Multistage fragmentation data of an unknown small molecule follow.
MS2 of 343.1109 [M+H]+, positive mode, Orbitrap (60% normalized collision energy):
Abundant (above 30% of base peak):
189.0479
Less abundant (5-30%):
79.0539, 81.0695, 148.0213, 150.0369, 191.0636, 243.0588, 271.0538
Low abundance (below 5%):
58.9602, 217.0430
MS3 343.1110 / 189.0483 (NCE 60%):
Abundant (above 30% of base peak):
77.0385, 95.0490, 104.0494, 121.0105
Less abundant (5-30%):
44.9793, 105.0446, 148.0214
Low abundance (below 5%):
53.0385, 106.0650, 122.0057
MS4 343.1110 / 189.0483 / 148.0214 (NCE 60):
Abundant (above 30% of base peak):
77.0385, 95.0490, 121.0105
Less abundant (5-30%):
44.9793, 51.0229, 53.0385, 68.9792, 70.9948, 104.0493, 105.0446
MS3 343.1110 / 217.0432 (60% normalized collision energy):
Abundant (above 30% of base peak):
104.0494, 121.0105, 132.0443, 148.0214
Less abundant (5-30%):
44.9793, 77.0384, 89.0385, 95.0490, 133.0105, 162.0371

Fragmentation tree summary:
C18H19N2O3S+, minus C8H10O3 gives C10H9N2S+, minus C2H3N gives C8H6NS+
C18H19N2O3S+, minus C7H10O2 gives C11H9N2OS+
Neutral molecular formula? C18H18N2O3S
Give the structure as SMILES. Cc1nc(-c2ccc(NC(=O)C3CC=CCC3C(=O)O)cc2)cs1
What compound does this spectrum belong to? 6-{[4-(2-methyl-1,3-thiazol-4-yl)anilino]carbonyl}-3-cyclohexene-1-carboxylic acid
